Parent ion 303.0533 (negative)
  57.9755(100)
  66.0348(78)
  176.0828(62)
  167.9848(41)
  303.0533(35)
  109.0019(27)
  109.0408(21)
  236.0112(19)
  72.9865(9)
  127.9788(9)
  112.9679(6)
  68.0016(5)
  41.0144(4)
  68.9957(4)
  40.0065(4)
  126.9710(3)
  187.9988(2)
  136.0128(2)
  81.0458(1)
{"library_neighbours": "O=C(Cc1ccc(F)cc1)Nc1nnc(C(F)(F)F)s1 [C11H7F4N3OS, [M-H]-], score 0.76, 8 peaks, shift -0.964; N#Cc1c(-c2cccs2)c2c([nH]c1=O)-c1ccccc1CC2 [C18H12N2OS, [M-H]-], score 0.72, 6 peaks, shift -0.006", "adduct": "[M-H]-", "neutral_mass": "304.0606", "formula": "C11H11F3N4OS", "fragments": "236.0112 C7H5F3N3OS-, 167.9848 C3HF3N3S-, 68.9957 CF3-, 66.0348 C4H4N-", "smiles": "O=C(CCCn1cccc1)Nc1nnc(C(F)(F)F)s1", "instrument": "Orbitrap ID-X, MSn scans merged into one pseudo-MS2", "collision_energy": "merged NCE 20/40/45/60"}
